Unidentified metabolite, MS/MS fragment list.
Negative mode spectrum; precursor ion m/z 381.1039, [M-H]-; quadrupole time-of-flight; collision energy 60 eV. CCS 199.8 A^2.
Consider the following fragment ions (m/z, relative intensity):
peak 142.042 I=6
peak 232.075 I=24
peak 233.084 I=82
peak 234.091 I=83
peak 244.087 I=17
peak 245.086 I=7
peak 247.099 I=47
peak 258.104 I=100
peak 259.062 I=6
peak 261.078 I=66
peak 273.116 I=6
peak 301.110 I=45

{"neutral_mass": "382.1100", "precursor_ion": "C19H17N4O3S-", "formula": "C19H18N4O3S", "rdbe": "13", "smiles": "CS(=O)(=O)c1ccc2ncnc(Nc3ccc(NC(=O)C4CC4)cc3)c2c1"}
